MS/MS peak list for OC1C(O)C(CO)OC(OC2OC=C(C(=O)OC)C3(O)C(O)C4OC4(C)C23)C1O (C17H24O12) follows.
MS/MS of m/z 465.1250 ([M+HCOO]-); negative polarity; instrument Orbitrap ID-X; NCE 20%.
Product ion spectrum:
44.998 <16%>(CHO2-) 59.014 <4%>(C2H3O2-) 71.014 <5%>(C3H3O2-) 72.993 <6%>(C2HO3-) 89.024 <19%>(C3H5O3-) 101.024 <9%>(C4H5O3-) 113.025 <6%>(C5H5O3-) 119.035 <10%>(C4H7O4-) 131.035 <6%>(C5H7O4-) 159.030 <28%>(C6H7O5-) 161.046 <5%>(C6H9O5-) 167.071 <7%>(C9H11O3-) 179.056 <17%>(C6H11O6-) 183.066 <5%>(C9H11O4-) 193.050 <5%>(C10H9O4-) 221.045 <8%>(C11H9O5-) 239.056 <37%>(C11H11O6-) 257.066 <100%>(C11H13O7-) 281.066 <5%>(C13H13O7-) 401.108 <12%>(C17H21O11-)
